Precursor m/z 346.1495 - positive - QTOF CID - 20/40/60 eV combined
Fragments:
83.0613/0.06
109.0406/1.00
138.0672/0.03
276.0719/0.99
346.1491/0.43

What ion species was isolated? [M+H]+. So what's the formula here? C14H18F3N5O2. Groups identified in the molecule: amide, pyrazole, trifluoromethyl. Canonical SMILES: c1(CNC(=O)c2cnn(C(CC)CC)c2C)noc(C(F)(F)F)n1. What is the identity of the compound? 5-methyl-1-(pentan-3-yl)-N-{[5-(trifluoromethyl)-1,2,4-oxadiazol-3-yl]methyl}-1H-pyrazole-4-carboxamide.
